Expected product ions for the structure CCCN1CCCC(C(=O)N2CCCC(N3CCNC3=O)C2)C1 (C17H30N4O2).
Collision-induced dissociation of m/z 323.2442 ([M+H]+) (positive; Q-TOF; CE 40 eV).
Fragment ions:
               m/z  RelativeIntensity              label
          126.1282                100            C8H16N+
          154.1232                 82           C9H16NO+
           84.0812                 19            C5H10N+
          323.2457                 16        C17H31N4O2+
           86.0968                 11            C5H12N+
           98.0968                  8            C6H12N+
          170.1297                  6          C8H16N3O+
          152.1076                  3           C9H14NO+
